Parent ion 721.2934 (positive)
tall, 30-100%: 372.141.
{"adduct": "[2M+Na]+", "neutral_mass": "349.1525", "formula": "C18H23NO6", "fragments": "372.141 C18H23NNaO6+", "instrument": "Bruker timsTOF Pro 2", "collision_energy": "20/40/60 eV combined", "ccs": "247.4"}
